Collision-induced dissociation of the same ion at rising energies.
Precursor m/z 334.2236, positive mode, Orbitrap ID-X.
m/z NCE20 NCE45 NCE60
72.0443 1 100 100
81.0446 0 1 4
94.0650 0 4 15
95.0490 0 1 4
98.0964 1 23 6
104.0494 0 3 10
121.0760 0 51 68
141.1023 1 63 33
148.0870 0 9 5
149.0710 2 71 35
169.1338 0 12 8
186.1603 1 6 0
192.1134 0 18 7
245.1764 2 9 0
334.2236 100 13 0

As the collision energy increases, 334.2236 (C17H28N5O2+) gives way to 72.0443 (C3H6NO+) as the dominant ion.
Adduct: [M+H]+
Formula: C17H27N5O2
Smiles: CN(C)C(=O)N1CCN(C(=O)C2CCn3cncc3C2)C(C)(C)C1
